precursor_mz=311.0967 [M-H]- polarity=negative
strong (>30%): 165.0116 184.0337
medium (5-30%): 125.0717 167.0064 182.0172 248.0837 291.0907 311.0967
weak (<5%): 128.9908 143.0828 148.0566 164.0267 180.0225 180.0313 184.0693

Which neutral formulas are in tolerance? C15H18ClFN2O2 (-0.3 ppm), C11H19F2N2O4P (-3.4 ppm), C21H13FN2 (-7.4 ppm); 48 CHNOPSFCl formulas within 10 ppm
Proposed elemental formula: C15H18ClFN2O2
Can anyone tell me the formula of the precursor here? C15H17ClFN2O2-
What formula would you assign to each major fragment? 291.0907 C15H16ClN2O2-, 248.0837 C14H15ClNO-, 184.0337 C9H8ClFN-, 182.0172 C9H6ClFN-, 125.0717 C6H9N2O-
Top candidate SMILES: O=C(NC1CCOCC1)NC1CC1c1ccc(Cl)c(F)c1
Instrument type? Bruker timsTOF Pro 2
Which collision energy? 20 eV
Collision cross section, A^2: 175.5
